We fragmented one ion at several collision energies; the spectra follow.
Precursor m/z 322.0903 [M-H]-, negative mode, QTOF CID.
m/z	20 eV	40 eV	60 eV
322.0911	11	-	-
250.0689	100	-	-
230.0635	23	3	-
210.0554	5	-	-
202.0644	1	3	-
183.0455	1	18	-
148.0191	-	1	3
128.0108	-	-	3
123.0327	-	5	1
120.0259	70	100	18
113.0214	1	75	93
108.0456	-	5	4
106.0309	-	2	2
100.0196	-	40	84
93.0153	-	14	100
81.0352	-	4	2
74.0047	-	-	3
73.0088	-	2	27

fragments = 250.0689 C13H10F2NO2-; 120.0259 C7H3FN-; 113.0214 C6H3F2-; 100.0196 C7H2N-; 73.0088 C6H-
formula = C16H15F2NO4
smiles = c1(F)c(F)cccc1CN(CCC(=O)O)C(=O)c1ccoc1C
